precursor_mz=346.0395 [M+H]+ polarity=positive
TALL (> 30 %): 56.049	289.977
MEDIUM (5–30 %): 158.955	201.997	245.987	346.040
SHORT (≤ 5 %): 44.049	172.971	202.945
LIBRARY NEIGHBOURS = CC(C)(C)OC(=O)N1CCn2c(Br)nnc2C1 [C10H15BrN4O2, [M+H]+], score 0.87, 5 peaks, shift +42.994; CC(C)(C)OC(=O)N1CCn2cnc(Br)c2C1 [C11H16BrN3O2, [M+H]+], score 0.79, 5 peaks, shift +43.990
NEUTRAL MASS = 345.0324
FORMULA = C12H16BrN3O4
RDBE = 6
GROUPS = carboxylic acid, carbamate, imidazole, aryl bromide
SMILES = CC(C)(C)OC(=O)N1CCn2c(nc(Br)c2C(=O)O)C1
INSTRUMENT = Orbitrap ID-X
COLLISION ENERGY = NCE 15/20/60 merged
